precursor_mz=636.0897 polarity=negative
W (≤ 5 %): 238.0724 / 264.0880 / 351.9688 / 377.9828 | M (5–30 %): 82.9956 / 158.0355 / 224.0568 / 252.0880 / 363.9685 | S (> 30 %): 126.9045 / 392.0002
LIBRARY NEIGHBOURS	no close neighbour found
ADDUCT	[M+HCOO]-
FORMULA	C23H26IN7O2S
FRAGMENTS	126.9045 I-; 82.9956 C4H3S-
DIAGNOSTIC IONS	126.9045 = iodide
SMILES	O=C(NCCCNc1nc(Nc2cccc(NC(=O)N3CCCC3)c2)ncc1I)c1cccs1
INSTRUMENT	Orbitrap ID-X
COLLISION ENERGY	NCE 60
